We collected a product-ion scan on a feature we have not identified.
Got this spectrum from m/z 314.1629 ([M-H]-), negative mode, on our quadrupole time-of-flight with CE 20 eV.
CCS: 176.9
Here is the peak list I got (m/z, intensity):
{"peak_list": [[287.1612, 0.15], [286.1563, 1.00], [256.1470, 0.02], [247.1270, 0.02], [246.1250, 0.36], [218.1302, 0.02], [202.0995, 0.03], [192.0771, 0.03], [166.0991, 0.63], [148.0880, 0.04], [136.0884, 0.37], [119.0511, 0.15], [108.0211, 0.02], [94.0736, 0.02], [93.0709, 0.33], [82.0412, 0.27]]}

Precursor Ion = C16H20N5O2-
Fragments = 286.1563 C16H20N3O2-, 246.1250 C13H16N3O2-, 166.0991 C8H12N3O-, 136.0884 C7H10N3-, 93.0709 C7H9-
Formula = C16H21N5O2
Rdbe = 9
Smiles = C#CCCC1(CCC(=O)Nc2ccnn2CC2CCOC2)N=N1
